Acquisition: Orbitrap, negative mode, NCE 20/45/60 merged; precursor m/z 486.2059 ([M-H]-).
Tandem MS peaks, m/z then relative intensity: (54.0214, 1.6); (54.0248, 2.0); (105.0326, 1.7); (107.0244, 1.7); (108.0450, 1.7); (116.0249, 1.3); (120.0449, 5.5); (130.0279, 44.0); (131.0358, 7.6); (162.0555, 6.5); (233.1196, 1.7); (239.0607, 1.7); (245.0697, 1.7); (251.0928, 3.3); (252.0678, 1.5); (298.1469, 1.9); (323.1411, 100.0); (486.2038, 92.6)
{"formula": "C26H26FN7O2", "fragments": "323.1411 C17H16FN6-, 162.0555 C9H8NO2-, 131.0358 C6H3N4-", "smiles": "C=CC(=O)Nc1cccc(Oc2nc(Nc3ccc(N4CCN(C)CC4)c(F)c3)nc3[nH]ccc23)c1", "name": "Avitinib"}
